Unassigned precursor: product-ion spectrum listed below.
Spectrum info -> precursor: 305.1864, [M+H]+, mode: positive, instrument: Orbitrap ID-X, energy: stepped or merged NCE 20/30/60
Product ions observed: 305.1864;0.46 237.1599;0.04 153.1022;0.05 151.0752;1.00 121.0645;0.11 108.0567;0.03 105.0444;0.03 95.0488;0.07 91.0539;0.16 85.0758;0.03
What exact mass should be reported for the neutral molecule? 304.1787
Calculated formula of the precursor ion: C17H25N2O3+
Top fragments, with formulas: 153.1022 C8H13N2O+; 151.0752 C9H11O2+; 121.0645 C8H9O+; 95.0488 C6H7O+; 91.0539 C7H7+
Note: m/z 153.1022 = C8H13N2O+
Neutral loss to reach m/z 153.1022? C9H12O2
Anyone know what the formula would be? C17H24N2O3
Ring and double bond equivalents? 7
Report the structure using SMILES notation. C1CC1C(=O)N1CCN(Cc2cc(OC)cc(OC)c2)CC1
What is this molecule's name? 1-cyclopropanecarbonyl-4-[(3,5-dimethoxyphenyl)methyl]piperazine
